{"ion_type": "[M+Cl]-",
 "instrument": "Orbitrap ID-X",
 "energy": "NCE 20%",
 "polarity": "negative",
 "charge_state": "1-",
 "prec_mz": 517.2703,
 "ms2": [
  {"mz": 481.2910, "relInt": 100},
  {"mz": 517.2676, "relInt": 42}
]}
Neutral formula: C26H38N6O3. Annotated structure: NC(=O)C(Cc1ccccc1)NC(=O)C(CCCN=C(N)N)NC(=O)C12CC3CC(CC(C3)C1)C2.
